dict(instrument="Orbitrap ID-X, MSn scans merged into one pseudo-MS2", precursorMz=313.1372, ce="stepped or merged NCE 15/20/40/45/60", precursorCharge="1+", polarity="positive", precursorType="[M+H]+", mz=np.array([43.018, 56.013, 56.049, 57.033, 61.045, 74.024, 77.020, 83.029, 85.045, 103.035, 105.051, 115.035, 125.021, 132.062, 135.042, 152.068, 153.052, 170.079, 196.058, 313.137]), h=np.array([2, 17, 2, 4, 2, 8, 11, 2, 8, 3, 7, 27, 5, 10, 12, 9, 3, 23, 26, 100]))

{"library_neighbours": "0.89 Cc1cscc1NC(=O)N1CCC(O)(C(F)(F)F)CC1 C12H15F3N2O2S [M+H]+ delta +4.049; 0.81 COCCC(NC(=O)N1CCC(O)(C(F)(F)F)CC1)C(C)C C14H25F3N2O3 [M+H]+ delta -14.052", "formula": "C12H19F3N2O4", "fragments": "196.058 C7H9F3NO2+; 170.079 C6H11F3NO+; 152.068 C6H9F3N+; 135.042 C6H6F3+; 132.062 C6H8F2N+; 115.035 C6H5F2+; 77.020 C3H3F2+; 56.013 C2H2NO+", "smiles": "O=C(NCC1COCCO1)N1CCC(O)(C(F)(F)F)CC1"}
